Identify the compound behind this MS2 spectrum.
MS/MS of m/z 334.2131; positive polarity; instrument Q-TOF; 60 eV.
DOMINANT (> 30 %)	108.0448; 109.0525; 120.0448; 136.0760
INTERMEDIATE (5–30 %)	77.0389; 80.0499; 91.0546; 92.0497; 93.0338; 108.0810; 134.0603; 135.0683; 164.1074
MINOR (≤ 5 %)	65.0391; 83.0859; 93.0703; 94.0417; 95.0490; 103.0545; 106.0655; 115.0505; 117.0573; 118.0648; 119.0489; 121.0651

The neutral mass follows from [M+H]+ as 334.2131 - 1.0073 = 333.2058 Da.
Accurate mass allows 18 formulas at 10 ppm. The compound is C18H27N3O3 (+1.7 ppm, 7 rings plus double bonds).
Annotated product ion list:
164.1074 C10H14NO+, loss of C8H14N2O2
136.0760 C8H10NO+, loss of C10H18N2O2
120.0448 C7H6NO+, loss of C11H22N2O2
109.0525 C6H7NO+, loss of C12H21N2O2
108.0448 C6H6NO+, loss of C12H22N2O2
Give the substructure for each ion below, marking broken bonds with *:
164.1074 *C(C)Nc1ccccc1OCC
136.0760 *Nc1ccccc1OCC
120.0448 *COc1ccccc1N*
109.0525 *Nc1ccccc1O*
It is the C18H27N3O3 compound drawn as CCOc1ccccc1NC(C)C(=O)NC(=O)NC1CCCCC1.
